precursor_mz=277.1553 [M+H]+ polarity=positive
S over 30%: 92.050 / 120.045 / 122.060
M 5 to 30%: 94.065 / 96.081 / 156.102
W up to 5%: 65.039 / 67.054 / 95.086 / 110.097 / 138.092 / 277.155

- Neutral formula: C15H20N2O3
- SMILES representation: Cc1cncc(C(=O)N2CCCC(CCC(=O)O)C2)c1
- MS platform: Bruker timsTOF Pro 2
- CE: 40 eV
- Collision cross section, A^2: 164.0
